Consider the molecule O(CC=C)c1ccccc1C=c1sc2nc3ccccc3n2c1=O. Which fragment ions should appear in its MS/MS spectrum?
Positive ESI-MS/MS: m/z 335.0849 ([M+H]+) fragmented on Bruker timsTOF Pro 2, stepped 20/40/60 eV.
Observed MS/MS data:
89.0391|0.23
145.0295|0.88
149.0149|0.04
157.0656|0.02
205.0768|0.07
206.0849|0.08
233.0717|0.03
234.0795|0.04
237.0495|0.17
249.0491|0.02
265.0440|0.05
266.0520|1.00
294.0465|0.20
335.0860|0.51
